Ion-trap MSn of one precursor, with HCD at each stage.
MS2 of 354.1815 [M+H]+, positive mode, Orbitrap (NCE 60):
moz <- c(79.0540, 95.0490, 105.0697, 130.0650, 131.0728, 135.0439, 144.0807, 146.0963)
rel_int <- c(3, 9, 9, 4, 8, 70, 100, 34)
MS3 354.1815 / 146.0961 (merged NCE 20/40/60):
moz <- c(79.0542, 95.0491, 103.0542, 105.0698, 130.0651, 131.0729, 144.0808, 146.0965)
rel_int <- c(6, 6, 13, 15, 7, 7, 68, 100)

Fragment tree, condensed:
C20H24N3O3+, minus C10H12N2O3 gives C10H12N+
Provide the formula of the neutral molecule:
C20H23N3O3
What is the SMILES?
COc1ccccc1C(=O)NCC(=O)NC1CN(C)Cc2ccccc21
